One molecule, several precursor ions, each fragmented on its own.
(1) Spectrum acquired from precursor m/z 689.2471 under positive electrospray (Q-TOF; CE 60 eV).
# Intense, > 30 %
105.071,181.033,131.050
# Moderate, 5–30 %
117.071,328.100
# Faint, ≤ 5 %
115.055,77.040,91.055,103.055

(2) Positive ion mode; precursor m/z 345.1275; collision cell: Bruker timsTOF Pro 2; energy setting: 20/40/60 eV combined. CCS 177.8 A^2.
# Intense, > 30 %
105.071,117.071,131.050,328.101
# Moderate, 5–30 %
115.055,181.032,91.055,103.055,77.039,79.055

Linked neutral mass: 344.1199 from 689.2471 as [2M+H]+; 344.1202 from 345.1275 as [M+H]+
- Give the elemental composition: C18H20N2O3S
- Assign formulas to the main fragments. from the [2M+H]+ precursor, 328.100 C18H18NO3S+, 181.033 C9H9O2S+, 131.050 C9H7O+, 117.071 C9H9+, 105.071 C8H9+
- Report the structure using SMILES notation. c1cc(CN)ccc1CC(=O)NC1CS(=O)(=O)Cc2ccccc21
- Compound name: 2-[4-(aminomethyl)phenyl]-N-(2,2-dioxo-3,4-dihydro-1H-2lambda6-benzothiopyran-4-yl)acetamide
